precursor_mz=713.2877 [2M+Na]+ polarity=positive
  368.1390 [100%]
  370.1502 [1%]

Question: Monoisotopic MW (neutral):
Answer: 345.1489
Question: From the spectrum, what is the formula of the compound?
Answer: C18H20FN3O3
Question: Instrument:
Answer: Bruker timsTOF Pro 2
Question: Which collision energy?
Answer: 20 eV
Question: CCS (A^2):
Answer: 250.5
